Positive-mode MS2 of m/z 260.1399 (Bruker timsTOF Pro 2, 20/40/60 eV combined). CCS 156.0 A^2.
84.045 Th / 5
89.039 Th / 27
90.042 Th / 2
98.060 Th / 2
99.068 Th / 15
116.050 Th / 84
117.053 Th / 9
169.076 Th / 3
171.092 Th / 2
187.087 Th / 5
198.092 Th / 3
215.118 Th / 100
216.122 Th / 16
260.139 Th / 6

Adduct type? [M+H]+. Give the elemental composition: C14H17N3O2. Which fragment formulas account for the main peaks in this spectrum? 215.118 C13H15N2O+, 187.087 C11H11N2O+, 116.050 C8H6N+, 99.068 C5H9NO+, 89.039 C7H5+. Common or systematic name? (2R,3S)-4-[(2-cyanophenyl)methyl]-2-methylmorpholine-3-carboxamide. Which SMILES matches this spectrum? c1cccc(C#N)c1CN1CCOC(C)C1C(N)=O.
